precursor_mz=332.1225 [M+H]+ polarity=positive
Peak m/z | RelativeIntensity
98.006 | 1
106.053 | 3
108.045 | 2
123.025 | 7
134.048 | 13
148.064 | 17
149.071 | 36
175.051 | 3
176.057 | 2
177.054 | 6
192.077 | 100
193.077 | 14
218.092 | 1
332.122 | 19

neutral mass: 331.1144
formula: C14H16F3N3O3
precursor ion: C14H17F3N3O3+
fragments: 175.051 C9H7N2O2+, 149.071 C8H9N2O+, 148.064 C8H8N2O+, 134.048 C7H6N2O+
groups: amide, alcohol, methoxy, pyridine, imidazole, trifluoromethyl
smiles: COc1ccn2c(C(=O)NC(C)(C)C(O)C(F)(F)F)cnc2c1
instrument: Bruker timsTOF Pro 2
collision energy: 40 eV
ccs: 171.8
